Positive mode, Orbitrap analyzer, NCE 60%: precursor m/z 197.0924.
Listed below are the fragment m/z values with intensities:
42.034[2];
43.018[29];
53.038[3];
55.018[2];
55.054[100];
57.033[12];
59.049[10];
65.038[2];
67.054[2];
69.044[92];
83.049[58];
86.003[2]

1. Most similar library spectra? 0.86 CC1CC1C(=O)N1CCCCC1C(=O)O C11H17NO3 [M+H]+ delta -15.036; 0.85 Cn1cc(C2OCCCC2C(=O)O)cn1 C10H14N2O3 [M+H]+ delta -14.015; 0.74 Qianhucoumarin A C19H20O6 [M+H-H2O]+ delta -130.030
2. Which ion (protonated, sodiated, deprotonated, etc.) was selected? [M+H]+
3. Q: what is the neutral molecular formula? C9H12N2O3
4. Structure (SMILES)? O=C(O)C1CCC(Cn2ccnc2)O1
